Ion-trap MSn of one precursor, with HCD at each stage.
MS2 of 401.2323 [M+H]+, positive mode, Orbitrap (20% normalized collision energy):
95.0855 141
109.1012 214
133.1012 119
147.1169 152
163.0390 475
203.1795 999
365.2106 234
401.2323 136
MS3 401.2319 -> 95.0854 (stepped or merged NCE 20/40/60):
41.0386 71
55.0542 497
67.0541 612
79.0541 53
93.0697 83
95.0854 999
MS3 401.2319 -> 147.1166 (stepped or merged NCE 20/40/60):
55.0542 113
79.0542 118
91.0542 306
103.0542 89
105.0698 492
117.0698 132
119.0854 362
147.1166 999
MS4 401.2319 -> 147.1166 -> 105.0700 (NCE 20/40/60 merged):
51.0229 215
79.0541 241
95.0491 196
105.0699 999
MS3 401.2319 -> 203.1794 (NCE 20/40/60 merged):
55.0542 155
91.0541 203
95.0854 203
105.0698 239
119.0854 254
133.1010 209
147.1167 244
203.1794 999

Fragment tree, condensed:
C24H33O5+ -(C17H22O5)-> C7H11+
C24H33O5+ -(C13H18O5)-> C11H15+ -(C3H6)-> C8H9+
C24H33O5+ -(C9H10O5)-> C15H23+
FORMULA: C24H32O5
CLASS: Phenylpropanoids and polyketides / Coumarins and derivatives
SMILES: CC1(O)CCC2C(C)(C)C(O)CCC2(C)C1COc1ccc2ccc(=O)oc2c1
NAME: 7-[(2,6-dihydroxy-2,5,5,8a-tetramethyl-3,4,4a,6,7,8-hexahydro-1H-naphthalen-1-yl)methoxy]chromen-2-one
